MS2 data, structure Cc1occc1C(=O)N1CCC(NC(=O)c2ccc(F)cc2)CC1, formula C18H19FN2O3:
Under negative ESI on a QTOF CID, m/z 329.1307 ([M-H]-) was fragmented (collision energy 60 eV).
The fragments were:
m/z=81.0341, I=7; m/z=95.0300, I=100; m/z=100.0198, I=6; m/z=136.0392, I=6
